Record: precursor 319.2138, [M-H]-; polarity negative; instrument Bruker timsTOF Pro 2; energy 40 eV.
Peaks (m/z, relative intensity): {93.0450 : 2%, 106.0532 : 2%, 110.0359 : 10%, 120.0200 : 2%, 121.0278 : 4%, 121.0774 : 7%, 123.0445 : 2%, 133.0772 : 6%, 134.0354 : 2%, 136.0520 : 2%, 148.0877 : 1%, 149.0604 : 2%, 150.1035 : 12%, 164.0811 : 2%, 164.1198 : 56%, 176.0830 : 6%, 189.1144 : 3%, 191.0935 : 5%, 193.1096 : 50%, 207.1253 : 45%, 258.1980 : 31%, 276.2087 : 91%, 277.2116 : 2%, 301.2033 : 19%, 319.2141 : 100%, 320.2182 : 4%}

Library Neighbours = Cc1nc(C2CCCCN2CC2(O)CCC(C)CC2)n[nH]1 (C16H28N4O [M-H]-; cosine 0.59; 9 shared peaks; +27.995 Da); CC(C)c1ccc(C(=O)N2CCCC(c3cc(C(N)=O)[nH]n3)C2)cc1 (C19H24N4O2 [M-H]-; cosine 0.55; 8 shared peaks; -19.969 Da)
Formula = C17H28N4O2
Rdbe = 6
Smiles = c1(C2CCCCN2CC2(O)CCC(C)CC2)[nH]ncc1C(N)=O
Name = 5-{1-[(1-hydroxy-4-methylcyclohexyl)methyl]piperidin-2-yl}-1H-pyrazole-4-carboxamide
